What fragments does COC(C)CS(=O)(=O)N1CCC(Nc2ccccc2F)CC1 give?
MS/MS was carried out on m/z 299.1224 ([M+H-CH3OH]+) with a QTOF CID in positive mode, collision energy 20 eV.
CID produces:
strong (>30%): 124.1123 146.0272 [C5H8NO2S+] 188.0747 [C8H14NO2S+] 299.1230 [C14H20FN2O2S+]
medium (5-30%): 82.0661 [C5H8N+] 112.0546 [C6H7FN+] 130.0317 [C5H8NOS+] 134.0265 [C4H8NO2S+]
weak (<5%): 67.0420 [C4H5N+] 70.0648 [C4H8N+] 96.0826 122.0978 194.1224 [C8H20NO2S+] 204.0889
Ion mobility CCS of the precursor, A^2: 161.7
